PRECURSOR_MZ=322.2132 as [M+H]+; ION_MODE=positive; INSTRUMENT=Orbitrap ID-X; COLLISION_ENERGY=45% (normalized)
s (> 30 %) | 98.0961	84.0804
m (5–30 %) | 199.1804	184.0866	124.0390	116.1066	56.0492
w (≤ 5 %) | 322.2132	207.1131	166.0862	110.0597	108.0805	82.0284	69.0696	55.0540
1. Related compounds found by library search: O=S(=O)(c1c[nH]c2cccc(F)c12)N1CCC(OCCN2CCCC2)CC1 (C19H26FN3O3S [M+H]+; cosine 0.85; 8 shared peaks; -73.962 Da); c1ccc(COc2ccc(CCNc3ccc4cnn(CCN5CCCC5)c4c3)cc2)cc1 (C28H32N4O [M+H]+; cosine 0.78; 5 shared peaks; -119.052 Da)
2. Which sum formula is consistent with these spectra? C17H27N3O3
3. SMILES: N1(C(=O)Cc2cc(C)no2)CCC(OCCN2CCCC2)CC1
